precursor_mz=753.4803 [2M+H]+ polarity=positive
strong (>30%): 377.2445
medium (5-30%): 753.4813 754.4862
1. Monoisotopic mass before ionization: 376.2362
2. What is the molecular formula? C21H32N2O4
3. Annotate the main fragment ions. 377.2445 C21H33N2O4+
4. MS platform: Bruker timsTOF Pro 2
5. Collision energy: 20 eV
6. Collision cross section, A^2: 274.0
